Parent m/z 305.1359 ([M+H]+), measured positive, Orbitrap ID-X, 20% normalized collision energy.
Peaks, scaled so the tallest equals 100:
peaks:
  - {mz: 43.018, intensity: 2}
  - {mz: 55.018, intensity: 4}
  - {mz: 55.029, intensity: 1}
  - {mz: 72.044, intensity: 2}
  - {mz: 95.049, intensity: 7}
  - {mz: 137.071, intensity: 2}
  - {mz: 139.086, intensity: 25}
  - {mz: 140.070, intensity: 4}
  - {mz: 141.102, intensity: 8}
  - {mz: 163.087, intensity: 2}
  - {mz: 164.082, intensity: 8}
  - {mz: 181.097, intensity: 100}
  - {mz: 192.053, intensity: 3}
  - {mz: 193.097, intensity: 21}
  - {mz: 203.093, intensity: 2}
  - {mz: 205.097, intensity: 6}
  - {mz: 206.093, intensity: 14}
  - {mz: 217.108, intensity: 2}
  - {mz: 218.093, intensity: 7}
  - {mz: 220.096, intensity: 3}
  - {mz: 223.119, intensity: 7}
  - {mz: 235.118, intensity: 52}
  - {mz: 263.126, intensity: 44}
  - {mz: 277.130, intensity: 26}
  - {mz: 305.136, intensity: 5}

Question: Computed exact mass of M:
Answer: 304.1284
Question: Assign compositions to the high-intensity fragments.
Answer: 263.126 C11H15N6O2+, 205.097 C11H13N2O2+, 193.097 C10H13N2O2+, 181.097 C9H13N2O2+, 139.086 C7H11N2O+
Question: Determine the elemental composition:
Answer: C13H16N6O3
Question: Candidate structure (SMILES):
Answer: COc1ccc(NC(C)=O)cc1NC(=O)CCn1cnnn1
